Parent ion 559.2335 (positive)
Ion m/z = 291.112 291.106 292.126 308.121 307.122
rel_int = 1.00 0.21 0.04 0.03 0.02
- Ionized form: [2M+Na]+
- Candidate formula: C16H16N2O2
- MS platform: Bruker timsTOF Pro 2
- Collision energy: 20 eV
- CCS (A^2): 240.2
